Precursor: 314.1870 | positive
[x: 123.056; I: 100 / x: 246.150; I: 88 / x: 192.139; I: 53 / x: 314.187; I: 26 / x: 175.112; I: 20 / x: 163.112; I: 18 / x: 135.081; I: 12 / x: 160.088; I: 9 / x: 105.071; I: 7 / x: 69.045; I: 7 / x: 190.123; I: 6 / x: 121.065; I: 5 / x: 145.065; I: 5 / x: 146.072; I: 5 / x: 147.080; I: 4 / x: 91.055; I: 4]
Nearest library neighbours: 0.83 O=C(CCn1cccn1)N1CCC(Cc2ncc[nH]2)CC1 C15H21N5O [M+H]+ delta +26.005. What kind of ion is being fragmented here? [M+H]+. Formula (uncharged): C18H23N3O2. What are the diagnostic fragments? 121.065 = methoxybenzyl. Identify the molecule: 1-(8-methoxy-1-methyl-2,3,4,5-tetrahydro-1H-3-benzazepin-3-yl)-3-(1H-pyrazol-1-yl)propan-1-one. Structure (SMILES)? COc1ccc2c(c1)C(C)CN(C(=O)CCn1cccn1)CC2. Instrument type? Bruker timsTOF Pro 2. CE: stepped 20/40/60 eV. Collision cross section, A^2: 169.5.
